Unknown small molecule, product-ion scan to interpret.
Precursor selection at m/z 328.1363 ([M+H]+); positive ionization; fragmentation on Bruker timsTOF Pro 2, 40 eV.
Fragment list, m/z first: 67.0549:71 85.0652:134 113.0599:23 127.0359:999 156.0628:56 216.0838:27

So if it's [M+H]+, the molecule itself is 328.1363 - 1.0073 = 327.1290 Da.
Formula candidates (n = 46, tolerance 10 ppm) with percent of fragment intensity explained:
C11H17N7O5 -0.3 ppm, 100%
C16H19F2NO4 +2.5 ppm, 100%
C10H21N3O9 +3.8 ppm, 100%
Fragment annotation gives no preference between C16H19F2NO4 and C11H17N7O5; C16H19F2NO4 is the formula (+2.5 ppm, RDBE 7).
Peak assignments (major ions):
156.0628 C8H8F2N+, loss of C8H12O4
127.0359 C7H5F2+, loss of C9H15NO4
85.0652 C5H9O+, loss of C11H11F2NO3
67.0549 C5H7+, loss of C11H13F2NO4
Spectrum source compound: C(CN(Cc1ccc(F)c(F)c1)C(=O)C1CCCOC1)C(=O)O, C16H19F2NO4.
Isomers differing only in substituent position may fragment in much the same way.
